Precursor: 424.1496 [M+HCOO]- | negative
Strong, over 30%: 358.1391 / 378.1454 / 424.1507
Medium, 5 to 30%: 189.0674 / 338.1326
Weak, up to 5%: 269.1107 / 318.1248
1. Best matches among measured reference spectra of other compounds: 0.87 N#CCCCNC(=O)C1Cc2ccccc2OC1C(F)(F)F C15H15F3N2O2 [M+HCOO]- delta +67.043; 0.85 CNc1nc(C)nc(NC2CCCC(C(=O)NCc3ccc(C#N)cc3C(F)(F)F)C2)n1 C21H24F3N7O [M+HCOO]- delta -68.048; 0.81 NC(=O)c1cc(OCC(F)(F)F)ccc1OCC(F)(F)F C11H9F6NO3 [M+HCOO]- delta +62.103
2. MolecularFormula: C19H20F3N3O2
3. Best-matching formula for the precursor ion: C20H21F3N3O4-
4. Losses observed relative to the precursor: CH2O2 (formic acid from the adduct) to 378.1454
5. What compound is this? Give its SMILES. CNC(=O)c1cccc(CNC(=O)NC(C)c2ccc(C(F)(F)F)cc2)c1
6. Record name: N-methyl-3-[({[(1R)-1-[4-(trifluoromethyl)phenyl]ethyl]carbamoyl}amino)methyl]benzamide
7. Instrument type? Bruker timsTOF Pro 2
8. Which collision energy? 20 eV
9. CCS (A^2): 197.8
